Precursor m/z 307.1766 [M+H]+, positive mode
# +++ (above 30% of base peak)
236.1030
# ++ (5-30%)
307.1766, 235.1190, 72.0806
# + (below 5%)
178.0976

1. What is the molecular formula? C15H22N4O3
2. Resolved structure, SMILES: CCc1cnc2c(c1NC(CC)CO)c(=O)n(C)c(=O)n2C
3. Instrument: Orbitrap ID-X
4. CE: 30% (normalized)
